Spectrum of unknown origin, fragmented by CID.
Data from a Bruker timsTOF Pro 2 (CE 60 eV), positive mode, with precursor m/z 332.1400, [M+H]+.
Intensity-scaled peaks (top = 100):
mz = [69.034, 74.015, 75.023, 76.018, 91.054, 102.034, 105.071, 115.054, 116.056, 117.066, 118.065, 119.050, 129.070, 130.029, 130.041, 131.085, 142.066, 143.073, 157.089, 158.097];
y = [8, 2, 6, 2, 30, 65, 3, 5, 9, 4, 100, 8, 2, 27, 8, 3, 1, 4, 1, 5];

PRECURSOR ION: C20H18N3O2+
FORMULA: C20H17N3O2
RDBE: 14
SMILES: Cc1ccc(-c2nc(CCNC(=O)c3cccc(C#N)c3)co2)cc1
